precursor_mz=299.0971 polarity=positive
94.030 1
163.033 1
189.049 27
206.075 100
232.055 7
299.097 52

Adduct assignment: [M+H]+
Empirical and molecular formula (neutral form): C15H14N4OS
Annotated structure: CC(NC(=O)c1ccc[nH]1)c1nc(-c2cccnc2)cs1
Which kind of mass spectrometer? Bruker timsTOF Pro 2
Collision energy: 20 eV
Collision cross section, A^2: 177.9
